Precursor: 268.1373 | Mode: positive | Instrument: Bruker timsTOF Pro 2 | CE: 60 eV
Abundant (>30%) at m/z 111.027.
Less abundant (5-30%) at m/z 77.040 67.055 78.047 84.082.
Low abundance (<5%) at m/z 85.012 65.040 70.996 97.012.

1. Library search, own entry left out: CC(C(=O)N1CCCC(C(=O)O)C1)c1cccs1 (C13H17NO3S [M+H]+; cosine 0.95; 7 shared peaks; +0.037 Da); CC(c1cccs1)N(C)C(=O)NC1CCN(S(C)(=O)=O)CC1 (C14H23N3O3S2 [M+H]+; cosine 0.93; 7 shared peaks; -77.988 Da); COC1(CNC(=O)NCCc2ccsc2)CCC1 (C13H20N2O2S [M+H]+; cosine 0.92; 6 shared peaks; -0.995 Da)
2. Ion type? [M+H]+
3. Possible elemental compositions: C11H22FNO3S (-1.6 ppm), C14H21NO2S (+2.7 ppm), C11H20ClF2N3 (-5.1 ppm); 11 CHNOPSFCl formulas within 10 ppm
4. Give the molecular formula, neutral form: C14H21NO2S
5. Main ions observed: 111.027 C6H7S+; 84.082 C5H10N+; 67.055 C5H7+
6. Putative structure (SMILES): COCC1(NC(=O)CCc2ccc(C)s2)CCC1
7. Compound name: N-[1-(methoxymethyl)cyclobutyl]-3-(5-methylthiophen-2-yl)propanamide
